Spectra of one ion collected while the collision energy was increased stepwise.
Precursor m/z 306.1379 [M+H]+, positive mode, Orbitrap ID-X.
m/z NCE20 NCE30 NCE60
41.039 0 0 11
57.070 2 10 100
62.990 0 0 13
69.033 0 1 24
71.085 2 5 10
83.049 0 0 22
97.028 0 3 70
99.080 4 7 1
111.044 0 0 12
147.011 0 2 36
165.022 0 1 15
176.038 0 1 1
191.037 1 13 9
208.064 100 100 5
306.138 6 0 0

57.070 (C4H9+) becomes the base peak at high energy, while 208.064 (C7H14NO4S+) holds that role at low energy.
fragments	208.064 C7H14NO4S+, 191.037 C7H11O4S+, 165.022 C5H9O4S+, 147.011 C5H7O3S+, 111.044 C6H7O2+, 97.028 C5H5O2+, 83.049 C5H7O+, 69.033 C4H5O+
formula	C13H23NO5S
smiles	COC(=O)C1(CNC(=O)CC(C)(C)C)CC1S(C)(=O)=O
